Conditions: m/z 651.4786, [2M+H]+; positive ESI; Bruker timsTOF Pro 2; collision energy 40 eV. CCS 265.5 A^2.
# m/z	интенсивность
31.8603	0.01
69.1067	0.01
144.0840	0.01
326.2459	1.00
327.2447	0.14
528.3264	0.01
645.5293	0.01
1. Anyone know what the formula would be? C17H31N3O3
2. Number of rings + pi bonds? 4
